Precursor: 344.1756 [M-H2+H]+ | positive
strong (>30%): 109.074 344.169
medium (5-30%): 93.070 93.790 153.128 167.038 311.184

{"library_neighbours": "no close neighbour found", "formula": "C22H23N3O", "fragments": "109.074 C6H9N2+; 93.070 C7H9+", "name": "3-(1-methyl-1H-imidazol-5-yl)-1-(3-phenyl-1,2,3,4-tetrahydroisoquinolin-2-yl)propan-1-one", "smiles": "Cn1cncc1CCC(=O)N1Cc2ccccc2CC1c1ccccc1", "instrument": "Bruker timsTOF Pro 2", "collision_energy": "40 eV", "ccs": "190.8"}
